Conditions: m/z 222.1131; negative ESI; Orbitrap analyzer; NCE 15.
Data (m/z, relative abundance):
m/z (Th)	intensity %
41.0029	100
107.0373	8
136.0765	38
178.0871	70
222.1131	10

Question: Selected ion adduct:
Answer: [M-H]-
Question: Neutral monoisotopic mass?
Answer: 223.1208
Question: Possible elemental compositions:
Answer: C10H19F2NS (-1.1 ppm), C7H18ClN5O (+1.7 ppm), C12H17NO3 (-2.1 ppm), C6H18N5O2P (+2.5 ppm)
Question: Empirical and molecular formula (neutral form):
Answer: C12H17NO3
Question: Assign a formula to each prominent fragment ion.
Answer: 178.0871 C10H12NO2-, 136.0765 C8H10NO-, 107.0373 C6H5NO-, 41.0029 C2HO-
Question: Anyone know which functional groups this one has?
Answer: amide, alcohol, benzene ring
Question: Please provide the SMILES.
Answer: CCOc1ccc(NC(=O)CC(C)O)cc1
Question: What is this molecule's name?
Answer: Bucetin
